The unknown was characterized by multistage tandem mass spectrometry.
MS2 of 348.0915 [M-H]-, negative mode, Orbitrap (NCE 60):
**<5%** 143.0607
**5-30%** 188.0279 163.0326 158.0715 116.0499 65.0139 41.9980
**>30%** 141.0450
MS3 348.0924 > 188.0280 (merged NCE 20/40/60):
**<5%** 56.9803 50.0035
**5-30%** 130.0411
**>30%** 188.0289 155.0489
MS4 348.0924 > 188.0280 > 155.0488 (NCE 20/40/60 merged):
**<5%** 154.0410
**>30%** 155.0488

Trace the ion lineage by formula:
C18H14N5OS- -(C9H8N2O)-> C9H6N3S- -(HS)-> C9H5N3-
formula: C18H15N5OS
smiles: Cc1ccc(-c2cc(C(=O)NN=Cc3c[nH]c4ccccc34)n[nH]2)s1
